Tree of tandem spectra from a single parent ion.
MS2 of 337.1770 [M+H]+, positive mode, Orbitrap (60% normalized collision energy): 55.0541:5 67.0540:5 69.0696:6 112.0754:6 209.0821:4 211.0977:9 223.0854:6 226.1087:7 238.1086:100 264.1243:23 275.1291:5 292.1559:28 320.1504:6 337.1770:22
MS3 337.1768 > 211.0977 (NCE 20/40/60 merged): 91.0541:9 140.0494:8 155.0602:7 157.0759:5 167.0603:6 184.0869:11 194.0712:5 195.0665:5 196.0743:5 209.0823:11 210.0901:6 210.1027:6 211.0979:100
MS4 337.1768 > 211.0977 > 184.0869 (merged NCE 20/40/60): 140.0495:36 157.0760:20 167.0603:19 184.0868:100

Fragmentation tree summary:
C18H21N6O+ -(C6H10N2O)-> C12H11N4+ -(CHN)-> C11H10N3+
{"formula": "C18H20N6O", "smiles": "Cc1ccccc1-n1ncc2c(N3CCC(C(N)=O)CC3)ncnc21"}
